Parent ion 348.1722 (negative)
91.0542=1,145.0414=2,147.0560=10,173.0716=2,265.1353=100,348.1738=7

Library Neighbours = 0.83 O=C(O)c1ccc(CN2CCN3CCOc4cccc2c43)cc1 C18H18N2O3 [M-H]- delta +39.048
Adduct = [M-H]-
Formula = C21H23N3O2
Fragments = 265.1353 C17H17N2O-, 147.0560 C8H7N2O-
Rdbe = 12
Smiles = O=C(Nc1cccc(C(=O)N2CC(Cc3ccccc3)C2)c1)NC1CC1
Instrument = Bruker timsTOF Pro 2
Collision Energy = 20/40/60 eV combined
Ccs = 190.9
